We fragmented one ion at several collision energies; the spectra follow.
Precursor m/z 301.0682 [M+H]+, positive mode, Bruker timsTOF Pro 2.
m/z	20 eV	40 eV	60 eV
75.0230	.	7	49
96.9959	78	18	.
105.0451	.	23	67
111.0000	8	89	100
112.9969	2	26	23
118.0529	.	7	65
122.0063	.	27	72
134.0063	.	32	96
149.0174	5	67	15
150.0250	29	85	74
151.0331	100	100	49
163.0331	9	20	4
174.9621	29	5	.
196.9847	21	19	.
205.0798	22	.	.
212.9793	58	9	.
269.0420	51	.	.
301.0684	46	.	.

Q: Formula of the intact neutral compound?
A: C12H16N2O3S2
Q: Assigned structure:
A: O=S(=O)(CC(CC)OC)Nc1nsc2ccccc12
Q: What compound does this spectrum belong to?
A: N-(1,2-benzothiazol-3-yl)-2-methoxybutane-1-sulfonamide
